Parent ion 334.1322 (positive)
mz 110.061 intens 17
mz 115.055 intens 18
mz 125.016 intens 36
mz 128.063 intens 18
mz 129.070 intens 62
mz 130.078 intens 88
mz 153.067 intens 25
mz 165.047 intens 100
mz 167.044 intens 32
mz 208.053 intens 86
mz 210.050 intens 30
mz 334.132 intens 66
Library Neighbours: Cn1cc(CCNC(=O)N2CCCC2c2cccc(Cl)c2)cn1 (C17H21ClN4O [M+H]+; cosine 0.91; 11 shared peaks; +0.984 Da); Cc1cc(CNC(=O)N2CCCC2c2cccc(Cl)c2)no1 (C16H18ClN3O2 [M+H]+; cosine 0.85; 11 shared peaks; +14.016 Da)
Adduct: [M+H]+
Formula: C17H20ClN3O2
Fragments: 208.053 C11H11ClNO+, 165.047 C10H10Cl+, 153.067 C7H9N2O2+, 130.078 C10H10+, 129.070 C10H9+, 128.063 C10H8+, 125.016 C7H6Cl+, 115.055 C9H7+
Rdbe: 9
Name: 2-(3-chlorophenyl)-N-[(3-ethyl-1,2-oxazol-5-yl)methyl]pyrrolidine-1-carboxamide
Smiles: CCc1cc(CNC(=O)N2CCCC2c2cccc(Cl)c2)on1
Instrument: Bruker timsTOF Pro 2
Collision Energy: stepped 20/40/60 eV
Ccs: 179.1
